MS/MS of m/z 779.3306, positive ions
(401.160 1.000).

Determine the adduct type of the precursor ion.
[2M+Na]+
Formula:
C21H22N4O3
Annotated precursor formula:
C42H44N8NaO6+
Anyone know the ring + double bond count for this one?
13
Instrument:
Bruker timsTOF Pro 2
CE:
40 eV
Collision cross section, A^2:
287.4
